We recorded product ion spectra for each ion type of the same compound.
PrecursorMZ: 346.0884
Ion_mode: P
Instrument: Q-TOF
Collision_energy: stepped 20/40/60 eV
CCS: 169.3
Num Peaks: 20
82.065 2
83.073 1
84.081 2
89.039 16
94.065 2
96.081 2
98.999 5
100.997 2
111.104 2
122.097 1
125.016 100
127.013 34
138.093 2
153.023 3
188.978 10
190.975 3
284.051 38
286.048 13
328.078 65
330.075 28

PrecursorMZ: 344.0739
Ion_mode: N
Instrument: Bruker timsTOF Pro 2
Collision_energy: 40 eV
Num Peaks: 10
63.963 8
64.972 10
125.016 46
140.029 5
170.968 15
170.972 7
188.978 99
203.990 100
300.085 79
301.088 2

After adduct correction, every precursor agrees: 345.0811 from 346.0884 as [M+H]+, 345.0812 from 344.0739 as [M-H]-.
Which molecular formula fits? C15H20ClNO4S. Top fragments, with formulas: from the [M+H]+ precursor, 328.078 C15H19ClNO3S+, 284.051 C13H15ClNO2S+, 188.978 C7H6ClO2S+, 125.016 C7H6Cl+, 89.039 C7H5+. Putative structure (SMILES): Cc1ccc(Cl)cc1S(=O)(=O)N1CCCC(CCC(=O)O)C1.
